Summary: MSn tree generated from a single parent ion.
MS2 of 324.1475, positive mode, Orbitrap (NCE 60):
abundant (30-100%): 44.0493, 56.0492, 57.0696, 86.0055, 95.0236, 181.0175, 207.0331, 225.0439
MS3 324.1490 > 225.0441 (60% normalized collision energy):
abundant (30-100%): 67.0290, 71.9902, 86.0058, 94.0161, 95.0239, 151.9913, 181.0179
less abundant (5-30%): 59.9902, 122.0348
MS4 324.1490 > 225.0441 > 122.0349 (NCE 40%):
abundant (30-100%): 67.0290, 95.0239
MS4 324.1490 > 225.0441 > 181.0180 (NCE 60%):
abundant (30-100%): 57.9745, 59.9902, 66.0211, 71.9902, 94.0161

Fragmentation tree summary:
C14H22N5O2S+ -(C6H13N)-> C8H9N4O2S+ -(C2H4O)-> C6H5N4OS+
Adduct	[M+H]+
Formula	C14H21N5O2S
Smiles	CC(C)CN1CCOC(CNc2nnc(-c3ccon3)s2)C1
